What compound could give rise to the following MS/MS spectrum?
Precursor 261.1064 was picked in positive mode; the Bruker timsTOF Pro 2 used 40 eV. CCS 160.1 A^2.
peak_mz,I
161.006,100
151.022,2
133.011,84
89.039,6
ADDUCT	[M+H]+
FORMULA	C14H16N2OS
SMILES	NC1CCN(C(=O)c2ccc3sccc3c2)CC1
NAME	1-(1-benzothiophene-5-carbonyl)piperidin-4-amine
